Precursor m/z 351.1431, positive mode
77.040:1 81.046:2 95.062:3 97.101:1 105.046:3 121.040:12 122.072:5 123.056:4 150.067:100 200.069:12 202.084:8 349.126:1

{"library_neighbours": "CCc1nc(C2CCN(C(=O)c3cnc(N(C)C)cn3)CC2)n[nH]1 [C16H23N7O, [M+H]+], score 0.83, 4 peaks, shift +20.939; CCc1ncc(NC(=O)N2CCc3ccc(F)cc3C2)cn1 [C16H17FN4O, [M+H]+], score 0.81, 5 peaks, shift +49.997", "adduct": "[M+H]+", "candidate_formulas": "C17H17F3N4O (+1.1 ppm), C14H24ClFN4OS (+4.2 ppm), C19H26O2S2 (-4.6 ppm), C18H26Cl2F2 (-6.1 ppm), C12H24ClN6O2P (-8.2 ppm); 75 CHNOPSFCl formulas within 10 ppm", "formula": "C17H17F3N4O", "fragments": "200.069 C10H9F3N+, 150.067 C7H8N3O+, 121.040 C6H5N2O+", "smiles": "c12c(n[nH]c1C(=O)N1CCc3cc(C(F)(F)F)ccc3C1)CCNC2", "instrument": "Bruker timsTOF Pro 2", "collision_energy": "40 eV", "ccs": "206.9"}
